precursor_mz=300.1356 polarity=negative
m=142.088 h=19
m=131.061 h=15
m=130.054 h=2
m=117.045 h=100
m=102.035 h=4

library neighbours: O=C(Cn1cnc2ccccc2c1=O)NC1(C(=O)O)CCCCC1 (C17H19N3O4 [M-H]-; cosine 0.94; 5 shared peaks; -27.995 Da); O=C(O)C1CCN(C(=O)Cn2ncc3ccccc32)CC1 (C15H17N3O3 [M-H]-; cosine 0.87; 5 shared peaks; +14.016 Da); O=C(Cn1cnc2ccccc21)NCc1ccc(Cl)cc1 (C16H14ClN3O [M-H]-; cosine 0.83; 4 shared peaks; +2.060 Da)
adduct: [M-H]-
formula: C16H19N3O3
groups: carboxylic acid; amide; benzene ring; piperidine; pyrazole
smiles: CC1CN(C(=O)Cn2ncc3ccccc32)CCC1C(=O)O
name: 1-[2-(1H-indazol-1-yl)acetyl]-3-methylpiperidine-4-carboxylic acid
instrument: Bruker timsTOF Pro 2
collision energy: 60 eV
ccs: 187.1
